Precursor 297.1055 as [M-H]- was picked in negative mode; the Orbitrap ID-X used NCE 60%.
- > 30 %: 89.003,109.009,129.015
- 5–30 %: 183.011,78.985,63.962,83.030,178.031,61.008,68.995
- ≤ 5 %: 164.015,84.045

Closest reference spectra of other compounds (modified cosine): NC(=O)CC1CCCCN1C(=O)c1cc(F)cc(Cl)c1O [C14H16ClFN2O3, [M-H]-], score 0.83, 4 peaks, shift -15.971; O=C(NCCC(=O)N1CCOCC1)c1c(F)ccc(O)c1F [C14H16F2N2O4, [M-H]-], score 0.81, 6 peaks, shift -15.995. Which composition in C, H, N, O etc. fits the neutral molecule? C14H16F2N2O3. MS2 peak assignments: 129.015 C6H3F2O-; 109.009 C6H2FO-; 89.003 C6HO-. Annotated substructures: amide; lactam; phenol; benzene ring; aryl fluoride. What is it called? 2,6-difluoro-3-hydroxy-N-[1-(2-oxopyrrolidin-1-yl)propan-2-yl]benzamide. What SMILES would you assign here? CC(CN1CCCC1=O)NC(=O)c1c(F)ccc(O)c1F.
